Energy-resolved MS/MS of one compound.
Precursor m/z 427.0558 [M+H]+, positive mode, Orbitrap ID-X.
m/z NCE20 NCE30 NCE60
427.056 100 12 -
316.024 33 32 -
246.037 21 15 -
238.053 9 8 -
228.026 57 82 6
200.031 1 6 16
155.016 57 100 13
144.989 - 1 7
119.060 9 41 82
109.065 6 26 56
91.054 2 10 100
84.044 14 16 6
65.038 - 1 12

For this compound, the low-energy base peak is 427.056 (C16H19N4O4S3+) and the high-energy base peak is 91.054 (C7H7+).
formula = C16H18N4O4S3
smiles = CCSc1nnc(NC(=O)C2CCC(=O)N2S(=O)(=O)c2ccc(C)cc2)s1
name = N-[5-(ETHYLSULFANYL)-1,3,4-THIADIAZOL-2-YL]-1-(4-METHYLBENZENESULFONYL)-5-OXOPYRROLIDINE-2-CARBOXAMIDE
